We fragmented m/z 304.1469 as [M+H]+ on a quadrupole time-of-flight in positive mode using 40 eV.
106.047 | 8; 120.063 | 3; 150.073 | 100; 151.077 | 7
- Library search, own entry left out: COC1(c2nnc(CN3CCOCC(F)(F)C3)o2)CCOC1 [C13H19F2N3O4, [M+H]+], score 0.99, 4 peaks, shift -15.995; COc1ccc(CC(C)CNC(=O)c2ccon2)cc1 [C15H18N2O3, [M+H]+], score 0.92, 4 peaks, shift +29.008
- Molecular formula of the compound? C13H19F2N3O3
- Main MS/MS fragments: 150.073 C6H10F2NO+; 106.047 C4H6F2N+
- Any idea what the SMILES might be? FC1(F)COCCN(Cc2nnc(C3CCCOC3)o2)C1
- Name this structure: 6,6-difluoro-4-{[5-(oxan-3-yl)-1,3,4-oxadiazol-2-yl]methyl}-1,4-oxazepane
